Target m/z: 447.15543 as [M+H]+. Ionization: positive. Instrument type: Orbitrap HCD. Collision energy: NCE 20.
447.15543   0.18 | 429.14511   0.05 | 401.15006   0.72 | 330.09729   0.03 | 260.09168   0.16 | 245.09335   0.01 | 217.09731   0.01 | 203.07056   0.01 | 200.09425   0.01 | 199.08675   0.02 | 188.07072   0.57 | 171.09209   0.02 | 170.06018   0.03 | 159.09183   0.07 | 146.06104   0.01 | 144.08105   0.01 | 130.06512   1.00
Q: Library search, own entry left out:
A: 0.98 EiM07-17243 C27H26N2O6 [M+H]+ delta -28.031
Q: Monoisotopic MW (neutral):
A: 446.1478
Q: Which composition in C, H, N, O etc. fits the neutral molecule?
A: C25H22N2O6
Q: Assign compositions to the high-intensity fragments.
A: 401.15006 C24H21N2O4+; 188.07072 C11H10NO2+; 130.06512 C9H8N+
Q: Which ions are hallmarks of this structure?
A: 159.09183 = tryptophan immonium; 130.06512 = indolylmethyl (quinolinium)
Q: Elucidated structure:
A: O=C(COc1ccc2c3c(c(=O)oc2c1)CCC3)NC(Cc1c[nH]c2ccccc12)C(=O)O
